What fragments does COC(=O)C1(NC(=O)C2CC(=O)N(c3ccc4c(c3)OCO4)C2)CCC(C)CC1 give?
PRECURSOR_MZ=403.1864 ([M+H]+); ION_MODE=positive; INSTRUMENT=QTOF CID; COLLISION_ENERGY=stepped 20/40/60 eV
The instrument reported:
Peak & m/e & Height & Annotation \\
1 & 95.087 & 0.13 & C7H11+ \\
2 & 112.113 & 0.27 & C7H14N+ \\
3 & 150.056 & 1.00 & C8H8NO2+ \\
4 & 163.027 & 0.11 &  \\
5 & 343.166 & 0.87 & C19H23N2O4+ \\
6 & 403.189 & 0.54 & C21H27N2O6+ \\
